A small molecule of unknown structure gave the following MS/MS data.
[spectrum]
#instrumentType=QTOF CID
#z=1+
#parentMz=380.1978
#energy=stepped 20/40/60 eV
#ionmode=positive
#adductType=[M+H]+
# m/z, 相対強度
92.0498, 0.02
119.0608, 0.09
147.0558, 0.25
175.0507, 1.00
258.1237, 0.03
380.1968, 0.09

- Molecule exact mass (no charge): 379.1896
- Formula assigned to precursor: C22H26N3O3+
- Which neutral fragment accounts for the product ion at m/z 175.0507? C13H19NO
- What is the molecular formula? C22H25N3O3
- Which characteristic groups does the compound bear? amide, benzene ring, piperidine, imidazole
- Structure, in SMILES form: Cc1cccc(C)c1OC1CCN(C(=O)c2ccc3c(c2)[nH]c(=O)n3C)CC1
